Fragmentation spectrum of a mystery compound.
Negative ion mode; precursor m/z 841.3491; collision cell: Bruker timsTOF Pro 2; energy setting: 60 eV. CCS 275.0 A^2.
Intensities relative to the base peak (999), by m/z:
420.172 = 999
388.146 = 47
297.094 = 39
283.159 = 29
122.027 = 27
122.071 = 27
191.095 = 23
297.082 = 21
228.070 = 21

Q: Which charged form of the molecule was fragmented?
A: [2M-H]-
Q: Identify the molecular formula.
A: C19H27N5O4S
Q: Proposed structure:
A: c1c(C(=O)NC(C)c2nnc3n2CCCC3)ccc(OC)c1S(=O)(=O)NC(C)C
Q: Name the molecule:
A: 4-methoxy-3-[(propan-2-yl)sulfamoyl]-N-(1-{5H,6H,7H,8H-[1,2,4]triazolo[4,3-a]pyridin-3-yl}ethyl)benzamide
